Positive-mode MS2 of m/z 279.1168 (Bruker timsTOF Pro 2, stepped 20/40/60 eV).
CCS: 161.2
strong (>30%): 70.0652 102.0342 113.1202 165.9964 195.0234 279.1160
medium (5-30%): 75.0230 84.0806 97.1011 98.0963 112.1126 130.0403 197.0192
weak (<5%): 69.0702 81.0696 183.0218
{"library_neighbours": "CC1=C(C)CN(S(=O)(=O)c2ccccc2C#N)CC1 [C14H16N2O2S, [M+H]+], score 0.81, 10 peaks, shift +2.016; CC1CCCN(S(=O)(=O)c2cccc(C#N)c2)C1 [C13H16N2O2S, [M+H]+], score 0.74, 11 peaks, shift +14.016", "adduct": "[M+H]+", "formula": "C14H18N2O2S", "fragments": "195.0234 C8H7N2O2S+; 165.9964 C7H4NO2S+; 113.1202 C7H15N+; 102.0342 C7H4N+; 70.0652 C4H8N+", "groups": "nitrile; sulfonamide; benzene ring; long alkyl chain", "smiles": "N#Cc1cccc(S(=O)(=O)N2CCCCCCC2)c1"}
